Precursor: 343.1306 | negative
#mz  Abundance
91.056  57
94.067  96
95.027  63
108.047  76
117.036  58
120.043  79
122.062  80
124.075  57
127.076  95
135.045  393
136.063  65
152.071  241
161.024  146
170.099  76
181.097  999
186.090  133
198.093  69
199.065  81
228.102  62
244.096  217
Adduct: [M-H]-
Formula: C18H20N2O5
Precursor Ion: C18H19N2O5-
Smiles: Cc1cc(C2(NC(=O)c3cccc(CC(=O)O)c3)CCOCC2)on1
Instrument: Bruker timsTOF Pro 2
Collision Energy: 40 eV
Ccs: 191.3
